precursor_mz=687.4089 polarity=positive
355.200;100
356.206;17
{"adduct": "[2M+Na]+", "neutral_mass": "332.2100", "formula": "C19H28N2O3", "fragments": "355.200 C19H28N2NaO3+", "rdbe": "7", "instrument": "Bruker timsTOF Pro 2", "collision_energy": "20 eV", "ccs": "279.1"}
